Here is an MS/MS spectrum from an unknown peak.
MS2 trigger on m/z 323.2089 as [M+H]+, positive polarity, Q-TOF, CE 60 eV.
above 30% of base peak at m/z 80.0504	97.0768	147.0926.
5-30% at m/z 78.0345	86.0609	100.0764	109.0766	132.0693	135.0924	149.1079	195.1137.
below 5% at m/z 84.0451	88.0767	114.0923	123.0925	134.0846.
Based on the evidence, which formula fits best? C16H26N4O3
Can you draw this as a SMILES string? COC1CC(c2nc(C)c(C)[nH]2)N(CC(=O)N2CCOCC2)C1
So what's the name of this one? 2-[(2S,4R)-2-(4,5-dimethyl-1H-imidazol-2-yl)-4-methoxypyrrolidin-1-yl]-1-(morpholin-4-yl)ethan-1-one
